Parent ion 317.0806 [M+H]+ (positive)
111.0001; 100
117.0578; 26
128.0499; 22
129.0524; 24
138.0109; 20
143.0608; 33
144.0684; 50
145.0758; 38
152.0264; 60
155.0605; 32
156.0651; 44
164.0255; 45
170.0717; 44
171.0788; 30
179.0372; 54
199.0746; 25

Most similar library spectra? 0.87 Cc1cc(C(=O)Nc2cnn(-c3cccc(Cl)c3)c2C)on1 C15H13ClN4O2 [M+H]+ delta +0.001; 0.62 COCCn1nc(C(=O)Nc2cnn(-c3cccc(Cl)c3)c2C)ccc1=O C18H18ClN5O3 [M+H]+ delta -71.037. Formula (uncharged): C15H13ClN4O2. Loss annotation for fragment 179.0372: C6H6N2O2. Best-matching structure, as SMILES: c1c(Cl)cccc1-n1ncc(NC(=O)c2cc(C)on2)c1C. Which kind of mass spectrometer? Bruker timsTOF Pro 2. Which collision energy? 60 eV. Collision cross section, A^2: 177.8.
